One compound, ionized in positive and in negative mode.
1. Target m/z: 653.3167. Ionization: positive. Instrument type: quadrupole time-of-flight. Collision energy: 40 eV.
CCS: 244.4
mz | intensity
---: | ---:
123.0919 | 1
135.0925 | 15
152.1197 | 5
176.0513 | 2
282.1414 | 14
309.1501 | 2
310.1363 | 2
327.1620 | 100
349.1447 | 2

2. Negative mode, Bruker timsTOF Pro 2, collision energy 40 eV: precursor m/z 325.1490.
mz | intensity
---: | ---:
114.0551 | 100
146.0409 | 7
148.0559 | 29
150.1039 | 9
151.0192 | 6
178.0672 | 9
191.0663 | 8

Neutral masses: 326.1547 from 653.3167 as [2M+H]+; 326.1563 from 325.1490 as [M-H]-.
Formula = C18H19FN4O
Fragments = from the [2M+H]+ precursor, 327.1620 C18H20FN4O+
Smiles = O=C(Cc1c[nH]c2cc(F)ccc12)NCc1[nH]nc2c1CCCC2
Name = 2-(6-fluoro-1H-indol-3-yl)-N-[(4,5,6,7-tetrahydro-2H-indazol-3-yl)methyl]acetamide
